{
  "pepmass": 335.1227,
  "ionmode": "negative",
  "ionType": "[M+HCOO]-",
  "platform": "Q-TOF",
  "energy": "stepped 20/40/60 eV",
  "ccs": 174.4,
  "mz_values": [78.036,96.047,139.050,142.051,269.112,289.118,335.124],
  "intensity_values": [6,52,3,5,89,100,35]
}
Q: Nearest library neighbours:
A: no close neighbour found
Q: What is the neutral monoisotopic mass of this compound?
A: 290.1242
Q: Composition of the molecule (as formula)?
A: C13H17F3N2O2
Q: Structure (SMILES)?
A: O=C(NCc1ccco1)NC1CCCC(C(F)(F)F)C1
